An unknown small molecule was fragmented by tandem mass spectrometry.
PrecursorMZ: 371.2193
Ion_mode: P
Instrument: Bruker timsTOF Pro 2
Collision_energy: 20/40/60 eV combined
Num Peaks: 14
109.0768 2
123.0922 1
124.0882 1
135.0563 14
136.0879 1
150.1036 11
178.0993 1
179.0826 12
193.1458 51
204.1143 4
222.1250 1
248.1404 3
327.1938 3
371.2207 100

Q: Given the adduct [M+H]+, what is the neutral mass? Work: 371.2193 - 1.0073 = 370.2120 Da.
formula_candidates=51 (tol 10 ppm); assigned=C19H26N6O2; error=+0.8 ppm; rdbe=10
Observed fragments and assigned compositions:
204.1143 C11H14N3O+, loss of C8H13N3O
193.1458 C10H17N4+, loss of C9H10N2O2
179.0826 C9H11N2O2+, loss of C10H16N4
150.1036 C8H12N3+, loss of C11H15N3O2
135.0563 C7H7N2O+, loss of C12H20N4O
Structural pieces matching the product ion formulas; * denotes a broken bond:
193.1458 *N1CCN(c2cc(C)nc(C)n2)CC1
179.0826 *C(=O)c1n[nH]c2c1CC(C)OC2C
Formula C19H26N6O2 - structure Cc1cc(N2CCN(C(=O)c3n[nH]c4c3CC(C)OC4C)CC2)nc(C)n1.
FYI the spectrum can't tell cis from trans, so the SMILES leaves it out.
